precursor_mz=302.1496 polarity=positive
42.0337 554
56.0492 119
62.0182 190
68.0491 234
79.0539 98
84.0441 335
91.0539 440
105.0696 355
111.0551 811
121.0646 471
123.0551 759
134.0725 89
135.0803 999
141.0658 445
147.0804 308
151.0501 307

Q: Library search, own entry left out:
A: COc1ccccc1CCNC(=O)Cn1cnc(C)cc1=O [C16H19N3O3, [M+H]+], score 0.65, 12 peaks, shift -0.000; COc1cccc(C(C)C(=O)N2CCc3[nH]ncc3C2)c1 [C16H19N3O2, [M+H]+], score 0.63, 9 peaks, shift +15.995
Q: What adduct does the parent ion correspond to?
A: [M+H]+
Q: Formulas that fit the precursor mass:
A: C16H19N3O3 (-1.1 ppm), C8H23N5O5S (+1.1 ppm), C9H16FN9O2 (+4.1 ppm), C11H22F3N3OS (-4.1 ppm); 16 CHNOPSFCl formulas within 5 ppm
Q: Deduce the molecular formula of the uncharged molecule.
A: C16H19N3O3
Q: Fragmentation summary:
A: 135.0803 C9H11O+, 123.0551 C6H7N2O+, 121.0646 C8H9O+, 111.0551 C5H7N2O+, 42.0337 C2H4N+
Q: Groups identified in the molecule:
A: amide; methoxy; benzene ring; pyrimidine
Q: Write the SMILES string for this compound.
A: COc1ccc(CCNC(=O)Cn2cncc(C)c2=O)cc1
Q: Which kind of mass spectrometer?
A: Orbitrap ID-X
Q: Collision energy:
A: NCE 60
